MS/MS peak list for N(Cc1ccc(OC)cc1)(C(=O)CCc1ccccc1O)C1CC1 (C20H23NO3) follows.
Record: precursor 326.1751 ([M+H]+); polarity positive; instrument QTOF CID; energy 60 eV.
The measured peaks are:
77.0395; 14 = C6H5+ / 78.0470; 11 = C6H6+ / 91.0553; 14 = C7H7+ / 106.0421; 4 = C7H6O+ / 107.0497; 2 = C7H7O+ / 121.0655; 100 = C8H9O+
